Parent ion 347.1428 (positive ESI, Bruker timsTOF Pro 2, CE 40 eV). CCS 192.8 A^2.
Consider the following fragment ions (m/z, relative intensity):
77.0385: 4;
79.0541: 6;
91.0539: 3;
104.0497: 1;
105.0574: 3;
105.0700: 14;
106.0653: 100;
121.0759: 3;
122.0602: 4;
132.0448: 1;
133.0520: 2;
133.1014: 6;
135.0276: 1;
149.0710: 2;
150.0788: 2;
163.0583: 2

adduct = [M+H]+
neutral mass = 346.1351
candidate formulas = C18H22N2O3S (+1.2 ppm), C10H21ClF2N6O3 (+6.8 ppm), C17H25Cl2FN2 (-6.8 ppm), C20H20F2O3 (-7.3 ppm); 78 CHNOPSFCl formulas within 10 ppm
formula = C18H22N2O3S
diagnostic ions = 91.0539 = benzyl/tropylium, 77.0385 = phenyl
smiles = CCc1cccc(CC)c1S(=O)(=O)Nc1ccc(CC(N)=O)cc1
name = 2-[4-(2,6-diethylbenzenesulfonamido)phenyl]acetamide
